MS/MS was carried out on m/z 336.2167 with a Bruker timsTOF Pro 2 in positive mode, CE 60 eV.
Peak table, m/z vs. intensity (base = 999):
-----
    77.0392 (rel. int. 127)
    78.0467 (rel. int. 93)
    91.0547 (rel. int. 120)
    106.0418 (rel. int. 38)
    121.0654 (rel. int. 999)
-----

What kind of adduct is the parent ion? [M+H]+
Assigned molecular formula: C19H29NO4
Give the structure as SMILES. COc1ccc(COCC(O)CN2CCOC3CCCCC32)cc1
So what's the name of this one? 1-[(4-methoxyphenyl)methoxy]-3-(octahydro-2H-1,4-benzoxazin-4-yl)propan-2-ol
